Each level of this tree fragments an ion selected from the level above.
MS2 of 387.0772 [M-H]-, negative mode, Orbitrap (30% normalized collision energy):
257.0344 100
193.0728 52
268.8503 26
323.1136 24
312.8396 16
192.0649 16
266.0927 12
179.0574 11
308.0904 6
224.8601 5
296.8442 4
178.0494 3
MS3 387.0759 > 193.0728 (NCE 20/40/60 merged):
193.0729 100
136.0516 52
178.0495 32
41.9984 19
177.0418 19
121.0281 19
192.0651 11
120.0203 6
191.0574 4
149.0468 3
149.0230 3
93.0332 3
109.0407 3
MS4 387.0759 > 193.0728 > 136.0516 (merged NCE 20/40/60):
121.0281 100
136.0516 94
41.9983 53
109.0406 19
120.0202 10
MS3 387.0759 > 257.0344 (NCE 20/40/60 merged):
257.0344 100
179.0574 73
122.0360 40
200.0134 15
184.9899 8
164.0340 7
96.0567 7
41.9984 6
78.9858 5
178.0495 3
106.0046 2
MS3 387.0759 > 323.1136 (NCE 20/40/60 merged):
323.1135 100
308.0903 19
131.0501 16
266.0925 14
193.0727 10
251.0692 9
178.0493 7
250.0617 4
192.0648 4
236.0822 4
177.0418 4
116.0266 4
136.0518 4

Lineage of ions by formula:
C17H15N4O5S- -(C9H6O3S)-> C8H9N4O2- -(C2H3NO)-> C6H6N3O-
C17H15N4O5S- -(C9H6O)-> C8H9N4O4S-
Formula: C17H16N4O5S
Smiles: Cn1c(=O)c2c(nc(S(C)(=O)=O)n2C)n(CC#Cc2cccc(O)c2)c1=O
